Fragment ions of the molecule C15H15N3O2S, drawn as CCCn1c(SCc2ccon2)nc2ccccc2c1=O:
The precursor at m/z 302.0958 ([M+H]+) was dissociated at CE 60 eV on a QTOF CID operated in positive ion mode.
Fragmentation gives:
No.;m/z;intensidade %;atribuição
1;198.066;17;
2;162.002;57;C8H4NOS+
3;147.056;14;C8H7N2O+
4;145.040;47;C8H5N2O+
5;134.006;36;
6;132.045;31;
7;120.045;100;
8;119.037;35;
9;117.045;27;C7H5N2+
10;92.050;34;
11;90.034;57;
12;77.039;22;C6H5+
CCS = 163.6
